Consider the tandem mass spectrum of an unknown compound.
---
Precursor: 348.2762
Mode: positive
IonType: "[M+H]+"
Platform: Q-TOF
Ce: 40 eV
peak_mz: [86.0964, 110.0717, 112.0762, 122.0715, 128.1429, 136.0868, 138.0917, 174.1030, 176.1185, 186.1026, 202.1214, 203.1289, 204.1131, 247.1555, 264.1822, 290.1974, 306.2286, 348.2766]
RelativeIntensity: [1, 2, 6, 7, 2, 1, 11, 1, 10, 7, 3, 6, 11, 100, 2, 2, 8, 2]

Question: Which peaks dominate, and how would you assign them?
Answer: 306.2286 C16H28N5O+; 247.1555 C13H19N4O+; 204.1131 C11H14N3O+; 203.1289 C11H15N4+; 186.1026 C11H12N3+; 176.1185 C10H14N3+; 138.0917 C8H12NO+; 122.0715 C6H8N3+
Question: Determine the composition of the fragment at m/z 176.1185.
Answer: C10H14N3+
Question: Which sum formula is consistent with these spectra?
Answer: C19H33N5O
Question: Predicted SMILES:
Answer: C(C)(C)N(CCNC(=O)C1CCN(c2ccnc(C)n2)CC1)C(C)C
